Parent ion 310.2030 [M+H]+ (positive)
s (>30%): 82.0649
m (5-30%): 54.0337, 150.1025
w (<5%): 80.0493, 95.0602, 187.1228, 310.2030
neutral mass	309.1953
candidate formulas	C15H32FNS2 (-1.0 ppm), C18H23N5 (+1.2 ppm), C14H28FNO5 (+1.9 ppm), C17H28ClN3 (-4.7 ppm); 6 CHNOPSFCl formulas within 5 ppm
formula	C18H23N5
smiles	CC(C)c1nc2ccccc2n1C1CN(CCn2cccn2)C1
instrument	Orbitrap ID-X
collision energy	NCE 30%
